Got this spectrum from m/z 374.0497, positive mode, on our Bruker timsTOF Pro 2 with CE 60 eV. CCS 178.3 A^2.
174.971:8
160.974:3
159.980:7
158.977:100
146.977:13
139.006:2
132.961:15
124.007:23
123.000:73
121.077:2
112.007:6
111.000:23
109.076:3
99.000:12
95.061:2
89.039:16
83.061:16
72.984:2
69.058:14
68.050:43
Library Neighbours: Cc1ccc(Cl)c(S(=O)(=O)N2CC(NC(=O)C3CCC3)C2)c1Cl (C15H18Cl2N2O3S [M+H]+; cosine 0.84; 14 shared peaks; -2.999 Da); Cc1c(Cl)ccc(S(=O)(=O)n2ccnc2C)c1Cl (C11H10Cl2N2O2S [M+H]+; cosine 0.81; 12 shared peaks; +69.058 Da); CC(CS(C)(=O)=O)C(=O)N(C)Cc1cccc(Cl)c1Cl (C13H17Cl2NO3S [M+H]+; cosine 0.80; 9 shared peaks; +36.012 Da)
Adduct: [M+H]+
Formula: C15H17Cl2N3O2S
Fragments: 158.977 C7H5Cl2+, 123.000 C7H4Cl+, 68.050 C4H6N+
Name: 1-[1-(2,6-dichloro-3-methylbenzenesulfonyl)pyrrolidin-3-yl]-4-methyl-1H-pyrazole
Smiles: Cc1cnn(C2CCN(S(=O)(=O)c3c(Cl)ccc(C)c3Cl)C2)c1
